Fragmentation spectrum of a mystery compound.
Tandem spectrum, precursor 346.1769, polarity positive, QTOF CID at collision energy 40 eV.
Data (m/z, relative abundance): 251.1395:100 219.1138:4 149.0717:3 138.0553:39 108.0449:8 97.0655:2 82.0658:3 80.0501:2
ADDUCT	[M+H]+
NEUTRAL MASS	345.1689
PRECURSOR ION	C18H24N3O4+
FRAGMENTS	251.1395 C13H19N2O3+, 219.1138 C12H15N2O2+, 149.0717 C8H9N2O+, 138.0553 C7H8NO2+, 108.0449 C6H6NO+
FORMULA	C18H23N3O4
RDBE	9
GROUPS	amide; methoxy; pyridine; pyrrolidine
SMILES	CCCc1cc(C(=O)N2CC(OC)CC2COc2cccnc2)no1
